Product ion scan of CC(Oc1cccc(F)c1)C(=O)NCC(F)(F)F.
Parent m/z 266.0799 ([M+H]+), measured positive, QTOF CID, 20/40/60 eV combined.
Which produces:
74.015 (25) = C6H2+ | 75.023 (66) = C6H3+ | 79.023 (25) = C2H3F2N+ | 91.054 (64) = C7H7+ | 95.029 (277) = C6H4F+ | 101.039 (23) = C8H5+ | 106.010 (284) = C3H2F2NO+ | 106.047 (54) = C4H6F2N+ | 109.045 (130) = C7H6F+ | 111.061 (102) = C7H8F+ | 113.040 (25) = C6H6FO+ | 119.050 (46) | 126.017 (248) = C3H3F3NO+ | 126.053 (160) = C4H7F3N+ | 134.041 (34) = C5H6F2NO+ | 139.056 (999) = C8H8FO+ | 154.048 (89) = C5H7F3NO+ | 155.055 (46) = C5H8F3NO+
